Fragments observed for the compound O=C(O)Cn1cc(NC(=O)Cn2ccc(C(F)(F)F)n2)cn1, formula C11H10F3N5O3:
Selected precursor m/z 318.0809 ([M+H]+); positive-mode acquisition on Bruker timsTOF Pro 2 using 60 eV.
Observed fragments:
75.004,"14"
79.029,"19" C4H3N2+
81.045,"20" C4H5N2+
94.040,"9" C4H4N3+
96.056,"10" C4H6N3+
99.036,"31" C4H4FN2+
101.020,"50"
102.015,"18" C4H2F2N+
108.056,"22" C5H6N3+
122.022,"10"
129.027,"19"
149.033,"100" C5H4F3N2+
Ion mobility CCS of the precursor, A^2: 171.8
